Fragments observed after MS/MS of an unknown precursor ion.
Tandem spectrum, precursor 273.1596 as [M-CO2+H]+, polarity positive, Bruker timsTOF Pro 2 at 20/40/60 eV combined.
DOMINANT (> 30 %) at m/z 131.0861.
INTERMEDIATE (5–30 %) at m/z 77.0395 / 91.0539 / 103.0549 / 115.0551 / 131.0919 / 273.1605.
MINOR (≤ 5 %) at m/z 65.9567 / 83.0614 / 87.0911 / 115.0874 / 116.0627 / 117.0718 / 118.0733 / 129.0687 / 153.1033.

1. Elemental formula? C17H20N2O4
2. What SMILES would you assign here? C1CN(C(=O)C(=O)O)CCN1C(=O)C1(c2ccccc2)CCC1
